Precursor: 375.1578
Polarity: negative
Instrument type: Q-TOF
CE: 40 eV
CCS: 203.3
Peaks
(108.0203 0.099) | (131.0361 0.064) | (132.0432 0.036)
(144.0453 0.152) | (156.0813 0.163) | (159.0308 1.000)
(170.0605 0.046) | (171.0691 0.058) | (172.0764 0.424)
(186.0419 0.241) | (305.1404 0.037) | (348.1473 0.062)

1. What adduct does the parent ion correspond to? [M-H]-
2. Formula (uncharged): C20H20N6O2
3. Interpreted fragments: 348.1473 C19H18N5O2-; 186.0419 C8H4N5O-; 172.0764 C11H10NO-; 170.0605 C11H8NO-; 156.0813 C11H10N-; 144.0453 C9H6NO-; 131.0361 C6H3N4-; 108.0203 C4H2N3O-
4. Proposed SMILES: COc1ccc2c(c1)C1(CC1)CN(C(=O)Nc1cnn(-c3ncccn3)c1)C2
